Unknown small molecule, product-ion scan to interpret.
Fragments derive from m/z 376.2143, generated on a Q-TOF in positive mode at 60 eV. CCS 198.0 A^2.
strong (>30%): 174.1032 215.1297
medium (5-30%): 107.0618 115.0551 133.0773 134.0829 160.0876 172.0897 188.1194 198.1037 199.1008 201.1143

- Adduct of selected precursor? [M+H]+
- Assignment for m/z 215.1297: C12H15N4+
- Provide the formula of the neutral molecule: C22H25N5O
- What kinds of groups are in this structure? amide; benzene ring; pyrazole; pyrimidine
- Canonical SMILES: c1(C)cc(C)nc(-n2nc(C)c(CC(=O)NC3(c4ccccc4)CC3)c2C)n1
